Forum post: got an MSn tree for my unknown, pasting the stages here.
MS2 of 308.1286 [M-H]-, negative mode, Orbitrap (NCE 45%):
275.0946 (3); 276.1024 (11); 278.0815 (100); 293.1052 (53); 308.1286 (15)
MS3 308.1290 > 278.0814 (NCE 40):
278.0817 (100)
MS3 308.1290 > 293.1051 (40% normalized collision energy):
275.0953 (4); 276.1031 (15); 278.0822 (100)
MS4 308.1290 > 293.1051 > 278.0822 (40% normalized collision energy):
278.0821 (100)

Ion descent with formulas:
C19H18NO3- -(C2H6)-> C17H12NO3-
C19H18NO3- -(CH3)-> C18H15NO3- -(CH3)-> C17H12NO3-
Formula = C19H19NO3
Smiles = COc1ccc2c(=O)c(-c3c(C)cc(C)cc3C)c(O)[nH]c2c1
